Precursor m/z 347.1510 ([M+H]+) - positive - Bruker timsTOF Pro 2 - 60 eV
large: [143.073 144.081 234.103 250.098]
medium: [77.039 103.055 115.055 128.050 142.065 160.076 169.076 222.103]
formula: C20H18N4O2
smiles: Cc1cc(C(=O)Nc2ncccc2OCCCC#N)c2ccccc2n1
name: N-[3-(3-cyanopropoxy)pyridin-2-yl]-2-methylquinoline-4-carboxamide
